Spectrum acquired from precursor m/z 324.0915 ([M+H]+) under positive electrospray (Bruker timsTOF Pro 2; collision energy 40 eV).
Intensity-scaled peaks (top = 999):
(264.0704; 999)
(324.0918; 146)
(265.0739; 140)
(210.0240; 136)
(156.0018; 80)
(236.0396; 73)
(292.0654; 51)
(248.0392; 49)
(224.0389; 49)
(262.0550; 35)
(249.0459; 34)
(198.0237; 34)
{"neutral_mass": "323.0837", "precursor_ion": "C15H16ClFN3O2+", "fragments": "264.0704 C13H12ClFN3+, 236.0396 C11H8ClFN3+, 210.0240 C9H6ClFN3+", "neutral_losses": "C4H8O2 (C4H8O2) to 236.0396", "formula": "C15H15ClFN3O2", "rdbe": "9", "groups": "ester, methoxy, benzene ring, aryl fluoride, aryl chloride", "smiles": "COC(=O)C1CCc2nnc(-c3ccc(Cl)cc3F)n2CC1"}
